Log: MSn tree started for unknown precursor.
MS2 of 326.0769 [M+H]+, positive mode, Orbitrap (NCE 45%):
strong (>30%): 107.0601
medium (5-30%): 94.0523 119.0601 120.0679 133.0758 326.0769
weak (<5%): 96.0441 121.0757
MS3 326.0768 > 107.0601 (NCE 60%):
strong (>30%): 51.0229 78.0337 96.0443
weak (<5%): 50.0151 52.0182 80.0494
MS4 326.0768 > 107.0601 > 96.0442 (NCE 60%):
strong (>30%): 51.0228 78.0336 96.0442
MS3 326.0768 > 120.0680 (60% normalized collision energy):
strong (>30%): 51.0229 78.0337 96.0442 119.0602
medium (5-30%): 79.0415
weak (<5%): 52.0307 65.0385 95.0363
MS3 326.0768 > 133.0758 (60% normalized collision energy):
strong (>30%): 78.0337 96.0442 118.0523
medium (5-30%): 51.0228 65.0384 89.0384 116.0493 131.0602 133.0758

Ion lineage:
C14H14F2N3O2S+ -(C8H7F2NO2S)-> C6H7N2+
C14H14F2N3O2S+ -(C7H6F2NO2S)-> C7H8N2+
C14H14F2N3O2S+ -(C6H5F2NO2S)-> C8H9N2+
State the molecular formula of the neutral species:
C14H13F2N3O2S
Chemical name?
3,5-difluoro-N-[1-(pyridin-2-yl)azetidin-3-yl]benzene-1-sulfonamide
Report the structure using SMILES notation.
O=S(=O)(NC1CN(c2ccccn2)C1)c1cc(F)cc(F)c1
